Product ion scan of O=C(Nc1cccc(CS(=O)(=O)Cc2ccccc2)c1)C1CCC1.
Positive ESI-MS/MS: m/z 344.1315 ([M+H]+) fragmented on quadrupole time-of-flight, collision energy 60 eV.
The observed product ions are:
> 30 %: 91.055 [C7H7+]; 106.066 [C7H8N+]
5–30 %: 77.039 [C6H5+]; 79.054 [C6H7+]; 105.070; 115.054; 117.058 [C8H7N+]; 117.070; 118.066 [C8H8N+]; 128.062; 130.069; 132.081 [C9H10N+]; 142.066 [C10H8N+]; 160.076 [C10H10NO+]; 188.107 [C12H14NO+]
≤ 5 %: 146.060 [C9H8NO+]
